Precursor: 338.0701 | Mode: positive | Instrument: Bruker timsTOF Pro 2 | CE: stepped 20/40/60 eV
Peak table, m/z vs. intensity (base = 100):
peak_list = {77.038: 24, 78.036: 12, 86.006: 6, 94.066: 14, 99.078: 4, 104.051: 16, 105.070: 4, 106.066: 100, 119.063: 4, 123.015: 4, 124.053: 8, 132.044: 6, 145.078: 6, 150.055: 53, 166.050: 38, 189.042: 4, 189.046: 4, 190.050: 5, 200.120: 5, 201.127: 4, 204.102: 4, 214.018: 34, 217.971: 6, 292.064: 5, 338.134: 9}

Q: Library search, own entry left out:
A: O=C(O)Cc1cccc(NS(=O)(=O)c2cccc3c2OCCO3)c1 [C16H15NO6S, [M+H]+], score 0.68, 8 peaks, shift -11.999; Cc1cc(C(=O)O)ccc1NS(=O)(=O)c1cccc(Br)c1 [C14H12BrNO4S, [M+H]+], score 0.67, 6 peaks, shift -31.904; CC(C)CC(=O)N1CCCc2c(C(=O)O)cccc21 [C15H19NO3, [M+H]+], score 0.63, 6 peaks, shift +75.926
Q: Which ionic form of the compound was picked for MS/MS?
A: [M+H]+
Q: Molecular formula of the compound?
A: C15H15NO6S
Q: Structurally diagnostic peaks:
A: 77.038 = phenyl
Q: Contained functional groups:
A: carboxylic acid; phenol; methoxy; aniline nitrogen; sulfonamide; benzene ring
Q: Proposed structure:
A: c1(OC)ccc(O)c(S(=O)(=O)Nc2cccc(CC(=O)O)c2)c1
